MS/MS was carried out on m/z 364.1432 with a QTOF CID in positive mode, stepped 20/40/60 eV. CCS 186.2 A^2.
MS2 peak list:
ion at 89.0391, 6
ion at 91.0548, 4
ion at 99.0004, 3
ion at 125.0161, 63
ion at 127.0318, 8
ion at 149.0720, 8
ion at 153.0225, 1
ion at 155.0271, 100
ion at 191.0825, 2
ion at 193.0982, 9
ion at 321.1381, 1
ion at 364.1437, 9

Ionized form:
[M+H]+
Enter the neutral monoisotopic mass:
363.1350
To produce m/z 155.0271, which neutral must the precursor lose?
C10H15N3O2
Formula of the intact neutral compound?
C18H22ClN3O3
Structure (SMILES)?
COc1cccc(Cl)c1CNC(=O)c1nn(C)c2c1CC(C)OC2C
